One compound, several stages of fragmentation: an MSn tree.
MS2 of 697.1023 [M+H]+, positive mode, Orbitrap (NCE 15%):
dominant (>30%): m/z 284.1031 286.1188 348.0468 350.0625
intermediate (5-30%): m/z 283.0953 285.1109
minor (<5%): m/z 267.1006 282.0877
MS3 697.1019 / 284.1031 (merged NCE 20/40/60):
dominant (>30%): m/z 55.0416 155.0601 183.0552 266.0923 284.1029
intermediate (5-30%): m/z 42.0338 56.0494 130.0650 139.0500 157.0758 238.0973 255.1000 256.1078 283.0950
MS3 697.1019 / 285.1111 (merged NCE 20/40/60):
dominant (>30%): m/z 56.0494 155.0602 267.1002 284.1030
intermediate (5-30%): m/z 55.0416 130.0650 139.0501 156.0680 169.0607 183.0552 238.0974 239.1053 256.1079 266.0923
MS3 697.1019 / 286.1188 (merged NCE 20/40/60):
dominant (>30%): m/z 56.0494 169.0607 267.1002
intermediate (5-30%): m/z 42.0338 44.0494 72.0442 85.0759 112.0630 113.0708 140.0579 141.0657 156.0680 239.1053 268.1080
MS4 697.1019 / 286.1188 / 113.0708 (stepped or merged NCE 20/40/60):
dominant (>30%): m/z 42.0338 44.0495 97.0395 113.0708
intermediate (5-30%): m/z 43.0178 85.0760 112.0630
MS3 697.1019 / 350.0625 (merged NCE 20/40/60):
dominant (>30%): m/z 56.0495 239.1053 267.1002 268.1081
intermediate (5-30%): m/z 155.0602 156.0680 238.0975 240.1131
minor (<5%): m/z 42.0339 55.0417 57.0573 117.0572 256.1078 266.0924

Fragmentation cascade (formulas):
C30H29N6O6S4+, minus C15H13N3O3S2 gives C15H16N3O3S2+
formula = C30H28N6O6S4
smiles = CN1C(=O)C23CC4(C56CC78SSC(CO)(C(=O)N7C5Nc5ccccc56)N(C)C8=O)c5ccccc5NC4N2C(=O)C1(CO)SS3
name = Chaetocin
